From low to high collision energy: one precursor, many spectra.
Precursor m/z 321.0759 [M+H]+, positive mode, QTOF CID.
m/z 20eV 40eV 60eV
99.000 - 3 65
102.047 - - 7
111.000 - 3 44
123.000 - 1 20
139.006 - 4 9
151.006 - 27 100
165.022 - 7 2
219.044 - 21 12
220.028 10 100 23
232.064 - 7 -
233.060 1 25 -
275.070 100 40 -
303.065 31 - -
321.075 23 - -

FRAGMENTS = 303.065 C14H12ClN4O2+; 275.070 C13H12ClN4O+; 233.060 C11H10ClN4+; 220.028 C10H7ClN3O+; 219.044 C10H8ClN4+; 111.000 C6H4Cl+
FORMULA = C14H13ClN4O3
NAME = 1-[1-(2-chlorophenyl)-5-methyl-1H-1,2,4-triazole-3-amido]cyclopropane-1-carboxylic acid
SMILES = Cc1nc(C(=O)NC2(C(=O)O)CC2)nn1-c1ccccc1Cl
